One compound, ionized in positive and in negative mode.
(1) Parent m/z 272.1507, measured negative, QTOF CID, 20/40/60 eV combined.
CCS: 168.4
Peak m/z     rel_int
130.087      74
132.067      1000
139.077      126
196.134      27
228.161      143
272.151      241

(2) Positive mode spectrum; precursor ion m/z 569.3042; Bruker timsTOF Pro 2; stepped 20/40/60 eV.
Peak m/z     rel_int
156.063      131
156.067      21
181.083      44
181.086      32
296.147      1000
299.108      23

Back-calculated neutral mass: 273.1580 from 272.1507 as [M-H]-; 273.1575 from 569.3042 as [2M+Na]+.
Molecular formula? C13H23NO5. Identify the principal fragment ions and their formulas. from the [M-H]- precursor, 228.161 C12H22NO3-, 139.077 C8H11O2-, 132.067 C5H10NO3-, 130.087 C6H12NO2-. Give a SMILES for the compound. C(CC1CCC(C)O1)C(=O)N(CCOC)CC(=O)O.
